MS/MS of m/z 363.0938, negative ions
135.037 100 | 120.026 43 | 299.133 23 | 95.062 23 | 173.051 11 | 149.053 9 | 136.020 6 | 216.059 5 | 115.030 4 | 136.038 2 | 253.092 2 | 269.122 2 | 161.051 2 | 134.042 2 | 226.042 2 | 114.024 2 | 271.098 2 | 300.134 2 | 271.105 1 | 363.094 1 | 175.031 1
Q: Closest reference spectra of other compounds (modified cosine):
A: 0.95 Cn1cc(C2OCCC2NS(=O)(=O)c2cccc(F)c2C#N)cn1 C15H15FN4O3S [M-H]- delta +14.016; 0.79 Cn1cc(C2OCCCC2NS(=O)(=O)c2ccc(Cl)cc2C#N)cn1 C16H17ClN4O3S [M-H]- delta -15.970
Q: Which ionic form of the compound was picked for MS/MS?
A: [M-H]-
Q: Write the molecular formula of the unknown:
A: C16H17FN4O3S
Q: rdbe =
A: 10
Q: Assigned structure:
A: CCn1cc(C2OCCC2NS(=O)(=O)c2cccc(F)c2C#N)cn1
Q: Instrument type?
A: Bruker timsTOF Pro 2
Q: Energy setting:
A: 40 eV
Q: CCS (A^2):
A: 178.4
